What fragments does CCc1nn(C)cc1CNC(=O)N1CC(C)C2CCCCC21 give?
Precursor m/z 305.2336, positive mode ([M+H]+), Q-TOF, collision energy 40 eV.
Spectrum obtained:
[166.098 = 100%, 123.092 = 60%, 111.092 = 22%, 109.076 = 6%, 109.065 = 6%, 95.061 = 6%, 81.070 = 5%, 138.128 = 3%, 83.060 = 3%]
